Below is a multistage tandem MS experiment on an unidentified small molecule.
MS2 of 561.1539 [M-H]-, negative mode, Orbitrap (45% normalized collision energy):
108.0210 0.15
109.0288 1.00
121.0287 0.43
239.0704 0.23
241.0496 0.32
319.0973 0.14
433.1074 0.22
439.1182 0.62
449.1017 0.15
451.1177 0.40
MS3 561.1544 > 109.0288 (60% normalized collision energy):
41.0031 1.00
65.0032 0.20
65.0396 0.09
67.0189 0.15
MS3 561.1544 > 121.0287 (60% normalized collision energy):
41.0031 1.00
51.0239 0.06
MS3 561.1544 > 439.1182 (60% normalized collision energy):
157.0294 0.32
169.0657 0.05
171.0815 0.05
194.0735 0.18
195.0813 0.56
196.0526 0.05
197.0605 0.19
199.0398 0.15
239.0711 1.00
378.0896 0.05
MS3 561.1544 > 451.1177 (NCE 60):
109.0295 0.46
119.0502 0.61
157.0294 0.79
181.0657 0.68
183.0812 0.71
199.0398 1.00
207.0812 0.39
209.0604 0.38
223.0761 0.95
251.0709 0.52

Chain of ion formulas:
C34H25O8- -(C28H20O6)-> C6H5O2-
C34H25O8- -(C27H20O6)-> C7H5O2-
C34H25O8- -(C7H6O2)-> C27H19O6-
C34H25O8- -(C6H6O2)-> C28H19O6-
- Chemical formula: C34H26O8
- Name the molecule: Albanol A
- Best-matching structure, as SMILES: CC1=CC2c3c(O)cc(-c4cc5ccc(O)cc5o4)cc3OC3(c4ccc(O)cc4O)Oc4cc(O)ccc4C(C1)C23
- Best-known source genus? Morus
